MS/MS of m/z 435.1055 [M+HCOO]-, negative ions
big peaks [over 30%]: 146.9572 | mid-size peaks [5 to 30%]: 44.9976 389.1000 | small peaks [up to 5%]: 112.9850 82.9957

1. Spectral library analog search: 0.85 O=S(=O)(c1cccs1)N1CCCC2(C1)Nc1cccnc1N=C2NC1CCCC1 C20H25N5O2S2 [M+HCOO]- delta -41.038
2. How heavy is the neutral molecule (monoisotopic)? 390.1072
3. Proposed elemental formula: C19H22N2O3S2
4. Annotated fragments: 389.1000 C19H21N2O3S2-
5. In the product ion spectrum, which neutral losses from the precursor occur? CH2O2 (formic acid from the adduct) to 389.1000
6. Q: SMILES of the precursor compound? O=C(Nc1ccc2c(c1)CCCN2S(=O)(=O)c1cccs1)C1CCCC1
7. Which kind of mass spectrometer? Orbitrap ID-X
8. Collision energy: NCE 15
